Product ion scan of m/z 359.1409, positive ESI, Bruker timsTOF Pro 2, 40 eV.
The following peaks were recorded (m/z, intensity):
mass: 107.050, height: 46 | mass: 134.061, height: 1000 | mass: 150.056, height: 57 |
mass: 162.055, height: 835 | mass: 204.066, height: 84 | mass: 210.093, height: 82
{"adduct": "[M+H]+", "formula": "C19H19FN2O4", "smiles": "COc1ccc(N(C)C(=O)CCN2C(=O)COc3ccccc32)cc1F"}
